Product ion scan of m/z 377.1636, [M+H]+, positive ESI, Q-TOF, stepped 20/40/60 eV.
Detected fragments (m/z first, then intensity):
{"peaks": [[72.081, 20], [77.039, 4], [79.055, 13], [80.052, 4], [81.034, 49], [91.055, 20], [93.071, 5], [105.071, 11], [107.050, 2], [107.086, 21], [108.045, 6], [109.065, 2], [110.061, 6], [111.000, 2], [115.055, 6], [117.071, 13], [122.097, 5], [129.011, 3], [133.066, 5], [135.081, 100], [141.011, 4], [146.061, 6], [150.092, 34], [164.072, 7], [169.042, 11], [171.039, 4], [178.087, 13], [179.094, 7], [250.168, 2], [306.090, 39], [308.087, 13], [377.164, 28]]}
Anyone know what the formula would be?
C20H25ClN2O3
Give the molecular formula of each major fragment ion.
306.090 C16H17ClNO3+, 178.087 C10H12NO2+, 150.092 C9H12NO+, 135.081 C9H11O+, 117.071 C9H9+, 107.086 C8H11+, 81.034 C5H5O+, 72.081 C4H10N+
What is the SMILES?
CC(C)(Oc1ccc(Cl)cc1)C(=O)NCC(c1ccco1)N1CCCC1
Proper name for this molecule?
2-(4-chlorophenoxy)-N-[2-(furan-2-yl)-2-(pyrrolidin-1-yl)ethyl]-2-methylpropanamide
